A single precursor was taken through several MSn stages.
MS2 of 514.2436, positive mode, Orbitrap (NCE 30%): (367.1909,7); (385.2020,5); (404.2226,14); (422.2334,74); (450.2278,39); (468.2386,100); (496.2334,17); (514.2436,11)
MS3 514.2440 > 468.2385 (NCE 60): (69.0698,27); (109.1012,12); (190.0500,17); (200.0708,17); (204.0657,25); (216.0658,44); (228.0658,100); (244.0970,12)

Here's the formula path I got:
C28H36NO8+ -(CH2O2)-> C27H34NO6+
1. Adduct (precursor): [M+H]+
2. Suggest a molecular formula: C28H35NO8
3. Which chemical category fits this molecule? Carboxylic acids and derivatives / Amino acids, peptides, and analogues
4. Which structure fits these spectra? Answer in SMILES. CC(C)=CCCC1(C)Oc2cc3c(c4c2C2C(O4)C(C)(O)CCC21)CN(C(CCC(=O)O)C(=O)O)C3=O
